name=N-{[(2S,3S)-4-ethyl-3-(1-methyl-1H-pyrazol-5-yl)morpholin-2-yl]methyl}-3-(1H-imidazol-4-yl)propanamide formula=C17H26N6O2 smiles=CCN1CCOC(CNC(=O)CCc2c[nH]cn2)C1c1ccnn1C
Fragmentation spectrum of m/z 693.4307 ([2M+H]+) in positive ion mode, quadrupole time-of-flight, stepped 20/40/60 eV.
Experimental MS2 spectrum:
productMz: [123.056,125.070,126.092,152.082,180.115,196.146,225.171,251.149,347.220]
h: [25,3,3,8,4,4,13,2,100]
CCS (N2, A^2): 268.7
